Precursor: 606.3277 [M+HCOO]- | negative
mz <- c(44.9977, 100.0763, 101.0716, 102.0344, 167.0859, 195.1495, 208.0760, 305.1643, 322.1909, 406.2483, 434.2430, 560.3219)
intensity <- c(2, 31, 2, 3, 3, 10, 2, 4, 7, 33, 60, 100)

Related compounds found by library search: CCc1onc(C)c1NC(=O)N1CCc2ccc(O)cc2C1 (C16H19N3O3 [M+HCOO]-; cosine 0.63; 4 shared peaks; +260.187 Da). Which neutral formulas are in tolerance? C27H44ClN9O2 (-2.1 ppm), C27H49ClFN5O2S (+2.8 ppm), C32H43N5O4 (-3.6 ppm), C33H49F2NS2 (+3.6 ppm), C29H52FNO4S2 (-4.8 ppm); 91 CHNOPSFCl formulas within 5 ppm. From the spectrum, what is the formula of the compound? C32H43N5O4. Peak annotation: 560.3219 C32H42N5O4-, 434.2430 C26H32N3O3-, 406.2483 C25H32N3O2-, 195.1495 C11H19N2O-, 100.0763 C5H10NO-. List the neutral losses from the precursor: CH2O2 (formic acid from the adduct) to 560.3219. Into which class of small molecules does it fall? Organic acids and derivatives > Carboxylic acids and derivatives > Amino acids, peptides, and analogues. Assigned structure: CNC(C)C(=O)NC1CN(C(=O)CC(C)C)CCC2CCC(C(=O)NC(c3ccccc3)c3ccccc3)N2C1=O. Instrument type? Orbitrap ID-X, MSn scans merged into one pseudo-MS2. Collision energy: stepped or merged NCE 15/20/40/60.
